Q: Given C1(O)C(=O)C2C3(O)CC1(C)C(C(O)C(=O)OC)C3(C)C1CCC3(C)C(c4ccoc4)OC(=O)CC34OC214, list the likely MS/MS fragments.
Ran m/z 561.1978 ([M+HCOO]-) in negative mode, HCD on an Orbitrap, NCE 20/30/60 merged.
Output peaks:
peak	peak_mz	RA
1	135.0450	163
2	137.0607	682
3	149.0605	185
4	209.0813	416
5	245.0810	1000
6	347.1269	137
7	483.1641	164
8	515.1903	309
